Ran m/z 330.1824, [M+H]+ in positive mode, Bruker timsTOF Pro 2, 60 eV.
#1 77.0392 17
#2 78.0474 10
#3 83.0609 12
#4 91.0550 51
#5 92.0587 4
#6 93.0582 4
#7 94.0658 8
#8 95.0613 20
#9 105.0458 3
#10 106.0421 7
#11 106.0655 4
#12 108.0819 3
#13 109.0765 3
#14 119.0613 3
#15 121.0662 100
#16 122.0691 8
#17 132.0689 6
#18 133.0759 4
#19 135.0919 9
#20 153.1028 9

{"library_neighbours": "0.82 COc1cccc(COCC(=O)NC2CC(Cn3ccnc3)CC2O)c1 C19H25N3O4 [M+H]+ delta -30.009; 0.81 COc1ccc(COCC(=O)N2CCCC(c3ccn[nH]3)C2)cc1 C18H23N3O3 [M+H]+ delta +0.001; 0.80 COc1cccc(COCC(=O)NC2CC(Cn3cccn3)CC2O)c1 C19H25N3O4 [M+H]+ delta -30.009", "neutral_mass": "329.1739", "candidate_formulas": "C16H28NO4P (-1.4 ppm), C12H25F2N3O5 (-3.4 ppm), C18H23N3O3 (+3.6 ppm); 34 CHNOPSFCl formulas within 10 ppm", "formula": "C18H23N3O3", "fragments": "153.1028 C8H13N2O+; 135.0919 C8H11N2+; 121.0662 C8H9O+; 95.0613 C5H7N2+; 91.0550 C7H7+; 83.0609 C4H7N2+; 78.0474 C6H6+; 77.0392 C6H5+", "diagnostic_ions": "91.0550 = benzyl/tropylium, 77.0392 = phenyl", "smiles": "COc1cccc(CC(=O)N2CC(CO)C(c3cnn(C)c3)C2)c1"}
